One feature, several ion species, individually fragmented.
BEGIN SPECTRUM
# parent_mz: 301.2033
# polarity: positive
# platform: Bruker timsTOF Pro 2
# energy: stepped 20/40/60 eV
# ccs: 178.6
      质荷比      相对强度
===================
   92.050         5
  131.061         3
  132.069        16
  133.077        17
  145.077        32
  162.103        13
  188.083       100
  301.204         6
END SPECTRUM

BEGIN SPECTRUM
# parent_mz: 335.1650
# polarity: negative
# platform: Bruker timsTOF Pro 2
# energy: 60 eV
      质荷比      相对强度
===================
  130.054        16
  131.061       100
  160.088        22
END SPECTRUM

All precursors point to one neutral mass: 300.1960 from 301.2033 as [M+H]+, 300.1956 from 335.1650 as [M+Cl]-.
{"formula": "C17H24N4O", "fragments": "from the [M+Cl]- precursor, 160.088 C9H10N3-, 131.061 C8H7N2-, 130.054 C8H6N2-", "smiles": "CC1CCCCC1NC(=O)NCCc1nc2ccccc2[nH]1", "name": "3-[2-(1H-1,3-benzodiazol-2-yl)ethyl]-1-(2-methylcyclohexyl)urea"}
